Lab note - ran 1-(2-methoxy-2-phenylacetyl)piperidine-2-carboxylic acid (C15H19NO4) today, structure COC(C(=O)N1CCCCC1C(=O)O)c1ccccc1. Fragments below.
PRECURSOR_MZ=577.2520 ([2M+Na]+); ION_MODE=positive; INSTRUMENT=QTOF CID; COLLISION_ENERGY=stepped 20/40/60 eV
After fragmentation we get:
**STRONG, over 30%** 300.121	189.053
**MEDIUM, 5 to 30%** 157.027
**WEAK, up to 5%** 129.032
